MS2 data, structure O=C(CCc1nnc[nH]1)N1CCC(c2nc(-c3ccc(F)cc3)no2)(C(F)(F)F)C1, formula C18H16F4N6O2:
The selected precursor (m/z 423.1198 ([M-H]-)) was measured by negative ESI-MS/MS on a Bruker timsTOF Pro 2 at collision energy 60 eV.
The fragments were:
       mass  height [%]       label
     91.030           8
     94.041         100     C4H4N3-
     95.025          12
     96.025          12
    119.026          11
    120.026          14
    122.036          91    C5H4N3O-
    130.011          14
    139.031           9
    146.037          20
    213.047          42  C12H6FN2O-
    240.059          38 C10H8F2N3O2-
Collision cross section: 188.2
